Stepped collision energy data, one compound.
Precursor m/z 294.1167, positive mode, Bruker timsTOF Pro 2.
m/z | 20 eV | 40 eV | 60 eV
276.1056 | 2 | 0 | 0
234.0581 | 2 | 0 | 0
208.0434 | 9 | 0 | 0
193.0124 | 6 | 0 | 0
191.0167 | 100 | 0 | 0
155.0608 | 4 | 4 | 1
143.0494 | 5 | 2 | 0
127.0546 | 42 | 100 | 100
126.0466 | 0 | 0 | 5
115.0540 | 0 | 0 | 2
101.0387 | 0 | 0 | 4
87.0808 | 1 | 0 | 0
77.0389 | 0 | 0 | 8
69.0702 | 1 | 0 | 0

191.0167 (C10H7O2S+) rules the low-energy spectrum, and 127.0546 (C10H7+) rules the high-energy one.
adduct: [M+H]+
formula: C15H19NO3S
smiles: CC(CO)C(C)NS(=O)(=O)c1cccc2ccccc12
